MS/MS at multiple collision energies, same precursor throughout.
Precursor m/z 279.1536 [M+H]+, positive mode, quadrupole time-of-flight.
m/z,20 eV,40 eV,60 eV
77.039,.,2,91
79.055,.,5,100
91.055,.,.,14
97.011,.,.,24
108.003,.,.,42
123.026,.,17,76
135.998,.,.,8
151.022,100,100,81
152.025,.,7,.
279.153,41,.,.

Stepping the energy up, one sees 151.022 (C8H7OS+) lose its lead to 79.055 (C6H7+).
Assigned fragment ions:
151.022 C8H7OS+, 123.026 C7H7S+, 108.003 C6H4S+, 79.055 C6H7+, 77.039 C6H5+
Determine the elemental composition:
C15H22N2OS
Elucidated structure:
CCCN(C(=O)c1ccc(SC)cc1)C1CCNC1
Give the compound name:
4-(methylsulfanyl)-N-propyl-N-(pyrrolidin-3-yl)benzamide
